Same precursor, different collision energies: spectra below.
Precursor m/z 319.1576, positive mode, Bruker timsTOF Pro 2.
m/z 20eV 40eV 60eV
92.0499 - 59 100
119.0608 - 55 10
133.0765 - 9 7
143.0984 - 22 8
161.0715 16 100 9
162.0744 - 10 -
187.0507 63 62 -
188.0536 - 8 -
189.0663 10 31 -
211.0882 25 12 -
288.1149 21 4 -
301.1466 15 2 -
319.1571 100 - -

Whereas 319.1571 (C16H20FN4O2+) is the most intense fragment under gentle conditions, 92.0499 (C6H6N+) prevails under harsh ones.
Q: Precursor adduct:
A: [M+H]+
Q: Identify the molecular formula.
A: C16H19FN4O2
Q: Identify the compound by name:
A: 3-[(2S,4S)-4-fluoro-2-[(methylamino)methyl]pyrrolidine-1-carbonyl]-7-methyl-4H-pyrido[1,2-a]pyrimidin-4-one
Q: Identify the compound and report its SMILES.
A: CNCC1CC(F)CN1C(=O)c1cnc2ccc(C)cn2c1=O
